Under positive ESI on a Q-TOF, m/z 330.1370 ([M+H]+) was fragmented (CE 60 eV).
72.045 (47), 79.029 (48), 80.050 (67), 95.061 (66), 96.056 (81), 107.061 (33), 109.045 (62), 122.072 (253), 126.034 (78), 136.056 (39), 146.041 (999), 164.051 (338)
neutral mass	329.1288
formula	C16H16FN5O2
diagnostic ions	109.045 = fluorobenzyl
name	7-fluoro-2-oxo-N-{2-[(pyrimidin-2-yl)amino]ethyl}-1,2,3,4-tetrahydroquinoline-4-carboxamide
smiles	O=C1CC(C(=O)NCCNc2ncccn2)c2ccc(F)cc2N1
